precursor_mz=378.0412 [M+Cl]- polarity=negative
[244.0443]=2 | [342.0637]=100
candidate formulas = C9H18ClN5O5S (+0.2 ppm), C15H10FN5O4 (+0.3 ppm), C15H18FNO3S2 (+1.7 ppm), C10H19ClF4NO3P (-2.7 ppm); 45 CHNOPSFCl formulas within 5 ppm
formula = C15H18FNO3S2
neutral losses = ClH (hydrogen chloride) to 342.0637
name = 1-(3-fluorophenyl)-N-{2-hydroxy-2-[(thiophen-3-yl)methyl]propyl}methanesulfonamide
smiles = CC(O)(CNS(=O)(=O)Cc1cccc(F)c1)Cc1ccsc1
instrument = Orbitrap ID-X
collision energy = 20% (normalized)
